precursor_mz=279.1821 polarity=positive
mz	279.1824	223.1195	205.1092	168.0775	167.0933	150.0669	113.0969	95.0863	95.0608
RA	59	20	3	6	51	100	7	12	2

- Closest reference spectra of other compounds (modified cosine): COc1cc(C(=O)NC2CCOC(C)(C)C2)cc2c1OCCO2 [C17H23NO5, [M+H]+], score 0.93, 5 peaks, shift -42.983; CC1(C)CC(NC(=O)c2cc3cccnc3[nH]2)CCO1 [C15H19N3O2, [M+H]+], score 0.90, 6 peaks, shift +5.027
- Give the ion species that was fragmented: [M+H]+
- Determine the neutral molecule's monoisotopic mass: 278.1743
- From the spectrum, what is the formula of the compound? C14H22N4O2
- Determine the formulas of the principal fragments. 223.1195 C10H15N4O2+, 167.0933 C7H11N4O+, 150.0669 C7H8N3O+, 113.0969 C7H13O+, 95.0863 C7H11+
- Chemical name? 5-(dimethylamino)-N-(2,2-dimethyloxan-4-yl)pyrazine-2-carboxamide
- Structure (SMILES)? CN(C)c1cnc(C(=O)NC2CCOC(C)(C)C2)cn1
- Instrument: Bruker timsTOF Pro 2
- CE: 20 eV
- CCS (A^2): 166.6
